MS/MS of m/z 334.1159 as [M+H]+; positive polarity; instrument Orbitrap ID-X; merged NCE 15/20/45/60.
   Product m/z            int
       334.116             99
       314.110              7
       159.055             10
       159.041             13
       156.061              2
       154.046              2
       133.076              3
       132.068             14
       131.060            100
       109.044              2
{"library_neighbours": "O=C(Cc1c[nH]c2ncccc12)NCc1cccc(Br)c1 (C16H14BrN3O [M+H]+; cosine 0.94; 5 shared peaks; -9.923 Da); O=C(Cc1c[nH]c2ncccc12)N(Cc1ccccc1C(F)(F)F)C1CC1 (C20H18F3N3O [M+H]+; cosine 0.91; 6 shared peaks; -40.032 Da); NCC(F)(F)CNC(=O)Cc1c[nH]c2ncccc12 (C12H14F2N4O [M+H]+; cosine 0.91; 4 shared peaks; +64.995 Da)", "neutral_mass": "333.1089", "candidate_formulas": "C15H11N9O (-0.1 ppm), C17H14F3N3O (-0.8 ppm), C20H13F2N3 (+2.6 ppm), C12H23ClF2NO3P (+4.2 ppm), C10H20FNO10 (+4.5 ppm); 32 CHNOPSFCl formulas within 5 ppm", "formula": "C17H14F3N3O", "fragments": "314.110 C17H14F2N3O+, 159.055 C9H7N2O+, 159.041 C8H6F3+, 132.068 C8H8N2+, 131.060 C8H7N2+", "name": "2-{1H-PYRROLO[2,3-B]PYRIDIN-3-YL}-N-{[4-(TRIFLUOROMETHYL)PHENYL]METHYL}ACETAMIDE", "smiles": "O=C(Cc1c[nH]c2ncccc12)NCc1ccc(C(F)(F)F)cc1"}
